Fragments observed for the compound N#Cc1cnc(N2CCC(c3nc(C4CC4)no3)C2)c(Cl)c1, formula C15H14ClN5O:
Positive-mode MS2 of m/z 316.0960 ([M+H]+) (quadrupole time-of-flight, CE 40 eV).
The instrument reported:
136.990 (54), 151.086 (26), 164.003 (83), 166.017 (97), 169.065 (100), 178.018 (63), 181.063 (97), 189.024 (86), 206.043 (44), 206.050 (27), 207.053 (74), 216.033 (78)
